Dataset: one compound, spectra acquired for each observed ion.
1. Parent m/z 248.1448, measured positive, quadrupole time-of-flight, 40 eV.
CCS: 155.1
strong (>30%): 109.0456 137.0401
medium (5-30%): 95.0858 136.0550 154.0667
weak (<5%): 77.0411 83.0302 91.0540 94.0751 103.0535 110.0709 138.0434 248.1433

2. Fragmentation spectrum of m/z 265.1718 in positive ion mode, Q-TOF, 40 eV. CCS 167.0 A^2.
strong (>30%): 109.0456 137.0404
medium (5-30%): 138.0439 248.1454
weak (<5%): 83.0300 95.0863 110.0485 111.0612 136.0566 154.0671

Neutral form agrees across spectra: 264.1641 from 248.1448 as [M+H-NH3]+, 264.1645 from 265.1718 as [M+H]+.
Anyone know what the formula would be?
C15H21FN2O
What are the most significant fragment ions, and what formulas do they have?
from the [M+H]+ precursor, 248.1454 C15H19FNO+; 137.0404 C8H6FO+; 136.0566 C8H7FN+; 109.0456 C7H6F+; 95.0863 C7H11+
Give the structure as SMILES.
Cc1cc(F)ccc1C(=O)NC(CN)C1CCCC1
